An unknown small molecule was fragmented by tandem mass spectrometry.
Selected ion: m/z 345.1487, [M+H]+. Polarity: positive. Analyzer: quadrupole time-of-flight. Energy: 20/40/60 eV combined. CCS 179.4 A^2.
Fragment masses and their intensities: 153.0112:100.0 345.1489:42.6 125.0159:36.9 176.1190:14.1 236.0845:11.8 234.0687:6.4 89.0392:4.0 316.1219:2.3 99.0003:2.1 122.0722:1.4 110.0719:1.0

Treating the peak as [M+H]+ leaves a neutral of 345.1487 - 1.0073 = 344.1414 Da.
Of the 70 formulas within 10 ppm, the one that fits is C18H21ClN4O (+3.0 ppm, RDBE 10).
Sub-formulas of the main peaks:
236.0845 C13H15ClNO+, loss of C5H7N3
234.0687 C13H13ClNO+, loss of C5H9N3
176.1190 C10H14N3+, loss of C8H8ClNO
153.0112 C8H6ClO+, loss of C10H16N4
125.0159 C7H6Cl+, loss of C11H16N4O; chlorobenzyl
89.0392 C7H5+, loss of C11H17ClN4O
Our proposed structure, Cc1cc(C(=O)N2CCC(n3ncc4c3CNC4)CC2)ccc1Cl, matches the formula C18H21ClN4O.
Alternative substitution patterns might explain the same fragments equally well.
